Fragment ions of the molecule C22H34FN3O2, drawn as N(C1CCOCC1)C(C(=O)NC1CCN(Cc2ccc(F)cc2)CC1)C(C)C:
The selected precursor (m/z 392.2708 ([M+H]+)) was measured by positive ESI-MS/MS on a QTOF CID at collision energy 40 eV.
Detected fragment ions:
<pre>
• 72.082 <3>
• 109.045 <21>
• 112.113 <53>
• 156.139 <100>
• 190.104 <5>
• 192.119 <13>
• 209.145 <4>
</pre>
CCS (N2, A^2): 198.7
